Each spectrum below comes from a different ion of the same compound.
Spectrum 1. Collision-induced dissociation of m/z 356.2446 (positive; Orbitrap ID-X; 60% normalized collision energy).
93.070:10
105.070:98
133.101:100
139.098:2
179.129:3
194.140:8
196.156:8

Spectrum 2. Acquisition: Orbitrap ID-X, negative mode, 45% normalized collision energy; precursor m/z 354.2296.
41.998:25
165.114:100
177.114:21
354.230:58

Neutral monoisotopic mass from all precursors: 355.2373 from 356.2446 as [M+H]+; 355.2369 from 354.2296 as [M-H]-.
What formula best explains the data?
C20H29N5O
Main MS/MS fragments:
from the [M-H]- precursor, 177.114 C9H13N4-, 165.114 C8H13N4-, 41.998 CNO-
Inferred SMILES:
Cc1ccc(C(C)(C)C(=O)N2CCC(c3nc(N(C)C)n[nH]3)CC2)cc1
